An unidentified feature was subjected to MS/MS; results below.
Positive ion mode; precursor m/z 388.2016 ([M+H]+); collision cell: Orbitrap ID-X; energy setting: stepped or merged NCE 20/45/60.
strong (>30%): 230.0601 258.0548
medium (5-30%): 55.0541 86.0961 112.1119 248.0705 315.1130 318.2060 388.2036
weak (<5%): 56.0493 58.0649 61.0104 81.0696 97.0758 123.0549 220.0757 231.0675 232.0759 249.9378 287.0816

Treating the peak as [M+H]+ leaves a neutral of 388.2016 - 1.0073 = 387.1943 Da.
Taking C24H25N3O2 from the 36 candidates at 5 ppm (-0.9 ppm error, RDBE 14).
Peak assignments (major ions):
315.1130 C20H15N2O2+, loss of diethylamine (C4H11N)
258.0548 C17H8NO2+, loss of C7H18N2
232.0759 C16H10NO+, loss of C8H16N2O
230.0601 C16H8NO+, loss of C8H18N2O
112.1119 C7H14N+, loss of C17H12N2O2
86.0961 C5H12N+, loss of C19H14N2O2
55.0541 C4H7+, loss of C20H19N3O2
Fragment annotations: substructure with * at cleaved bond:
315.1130 *CCCNC(=O)c1cnc2c3c(cccc13)-c1ccccc1C2=O
258.0548 *C(=O)c1cnc2c3c(cccc13)-c1ccccc1C2=O
232.0759 *c1cnc2c3c(cccc13)-c1ccccc1C2=O
230.0601 *c1cnc2c3c(cccc13)-c1ccccc1C2=O
Record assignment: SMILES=CCN(CC)CCCNC(=O)c1cnc2c3c(cccc13)-c1ccccc1C2=O; formula=C24H25N3O2
